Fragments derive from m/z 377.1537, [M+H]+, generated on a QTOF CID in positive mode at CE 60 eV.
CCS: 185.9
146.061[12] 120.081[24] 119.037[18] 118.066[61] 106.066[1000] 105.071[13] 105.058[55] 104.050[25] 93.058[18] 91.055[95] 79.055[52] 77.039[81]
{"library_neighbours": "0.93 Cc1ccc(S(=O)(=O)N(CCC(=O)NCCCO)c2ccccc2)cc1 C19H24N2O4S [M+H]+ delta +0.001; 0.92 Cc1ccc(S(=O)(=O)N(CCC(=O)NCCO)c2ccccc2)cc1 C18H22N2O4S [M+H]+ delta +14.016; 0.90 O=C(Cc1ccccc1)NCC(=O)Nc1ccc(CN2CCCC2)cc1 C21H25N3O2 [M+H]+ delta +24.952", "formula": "C19H24N2O4S", "diagnostic_ions": "77.039 = phenyl", "smiles": "Cc1ccc(S(=O)(=O)N(CCC(=O)NCC(C)O)c2ccccc2)cc1"}
